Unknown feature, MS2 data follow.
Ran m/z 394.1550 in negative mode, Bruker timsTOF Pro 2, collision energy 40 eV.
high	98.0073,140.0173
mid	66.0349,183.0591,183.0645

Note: [M+HCOO]- assumed; M = 394.1550 - 44.9982 = 349.1568 Da.
Taking C16H23N5O2S from the 51 candidates at 10 ppm (-1.3 ppm error, RDBE 8).
Consistent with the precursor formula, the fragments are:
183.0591 C8H11N2OS-, loss of C9H13N3O3
140.0173 C6H6NOS-, loss of C11H18N4O3
98.0073 C4H4NS-, loss of C13H20N4O4
66.0349 C4H4N-, loss of C13H20N4O4S
Portions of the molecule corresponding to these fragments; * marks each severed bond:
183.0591 *N1CCOC(c2nc(C)cs2)C1
98.0073 *c1nc(C)cs1
Record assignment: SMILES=N1(C(=O)NCC(C)Cn2cccn2)CCOC(c2nc(C)cs2)C1; formula=C16H23N5O2S
